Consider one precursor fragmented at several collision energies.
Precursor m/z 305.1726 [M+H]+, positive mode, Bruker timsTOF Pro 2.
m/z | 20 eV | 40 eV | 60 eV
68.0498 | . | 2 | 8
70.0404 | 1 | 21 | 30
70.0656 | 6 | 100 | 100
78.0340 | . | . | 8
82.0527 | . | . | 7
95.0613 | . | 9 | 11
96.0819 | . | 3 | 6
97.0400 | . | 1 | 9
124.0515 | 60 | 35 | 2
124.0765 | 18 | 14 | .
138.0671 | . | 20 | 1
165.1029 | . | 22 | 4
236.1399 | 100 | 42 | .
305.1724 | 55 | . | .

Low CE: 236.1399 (C12H18N3O2+) most intense. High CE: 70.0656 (C4H8N+) most intense.
{"fragments": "236.1399 C12H18N3O2+; 165.1029 C9H13N2O+; 138.0671 C6H8N3O+; 124.0765 C7H10NO+; 124.0515 C5H6N3O+; 95.0613 C5H7N2+; 70.0656 C4H8N+; 70.0404 C2H4N3+", "formula": "C14H20N6O2", "smiles": "CC(C)c1nc(C2CCCN2C(=O)CCn2cncn2)no1"}
